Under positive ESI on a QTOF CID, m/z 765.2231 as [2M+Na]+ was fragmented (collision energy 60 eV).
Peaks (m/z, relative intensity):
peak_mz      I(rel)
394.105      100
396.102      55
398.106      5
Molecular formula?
C17H23Cl2N3O2
